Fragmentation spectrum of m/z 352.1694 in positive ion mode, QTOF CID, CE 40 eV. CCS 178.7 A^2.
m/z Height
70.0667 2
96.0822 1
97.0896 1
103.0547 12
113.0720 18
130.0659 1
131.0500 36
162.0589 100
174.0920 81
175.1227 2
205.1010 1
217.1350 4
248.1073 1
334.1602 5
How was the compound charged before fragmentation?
[M+H]+
Neutral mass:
351.1617
Possible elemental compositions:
C17H25N3O3S (+1.3 ppm), C13H25N3O8 (-5.8 ppm), C19H23F2NO3 (-7.1 ppm); 49 CHNOPSFCl formulas within 10 ppm
Molecular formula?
C17H25N3O3S
Assign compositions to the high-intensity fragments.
174.0920 C11H12NO+, 162.0589 C6H12NO2S+, 131.0500 C9H7O+, 113.0720 C5H9N2O+, 103.0547 C8H7+
Key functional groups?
lactam, sulfone, tertiary amine, benzene ring
Q: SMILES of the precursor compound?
O=C1CC(c2ccccc2)N(CCN2CCS(=O)(=O)CC2)CCN1
